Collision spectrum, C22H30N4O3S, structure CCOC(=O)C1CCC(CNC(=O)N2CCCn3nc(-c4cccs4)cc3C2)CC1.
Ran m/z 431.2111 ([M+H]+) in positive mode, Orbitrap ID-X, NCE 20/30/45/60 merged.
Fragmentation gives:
- large (>30%): 163.032 177.048 191.064 220.090 431.211
- medium (5-30%): 70.065 82.028 165.048 181.043 246.070 323.188 357.175 385.169
- small (<5%): 44.049 56.049 95.085 136.021 162.058 192.059
